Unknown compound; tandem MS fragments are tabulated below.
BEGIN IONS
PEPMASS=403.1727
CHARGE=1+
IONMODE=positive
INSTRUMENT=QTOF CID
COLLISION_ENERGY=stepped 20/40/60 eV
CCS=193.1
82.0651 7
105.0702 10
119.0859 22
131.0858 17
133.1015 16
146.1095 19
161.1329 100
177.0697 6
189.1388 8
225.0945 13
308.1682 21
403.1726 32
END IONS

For [M+H]+ the neutral molecule weighs 403.1727 - 1.0073 = 402.1654.
Of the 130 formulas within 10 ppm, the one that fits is C18H30N2O4S2 (+1.8 ppm, RDBE 5).
My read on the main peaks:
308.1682 C17H26NO2S+, loss of CH5NO2S
225.0945 C12H17O2S+, loss of C6H14N2O2S
161.1329 C12H17+, loss of C6H14N2O4S2
146.1095 C11H14+, loss of C7H17N2O4S2
105.0702 C8H9+, loss of C10H22N2O4S2
82.0651 C5H8N+, loss of C13H23NO4S2
Structural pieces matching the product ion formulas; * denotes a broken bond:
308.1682 *C1CCN(S(=O)(=O)c2c(C)cc(C(C)(C)C)cc2C)CC1
225.0945 *S(=O)(=O)c1c(C)cc(C(C)(C)C)cc1C
161.1329 *c1c(C)cc(C(C)(C)C)cc1C
105.0702 *c1cc(C)c(*)c(C)c1
Matched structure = N-[1-(4-tert-butyl-2,6-dimethylbenzenesulfonyl)piperidin-4-yl]methanesulfonamide, C18H30N2O4S2, S(=O)(=O)(c1c(C)cc(C(C)(C)C)cc1C)N1CCC(NS(C)(=O)=O)CC1
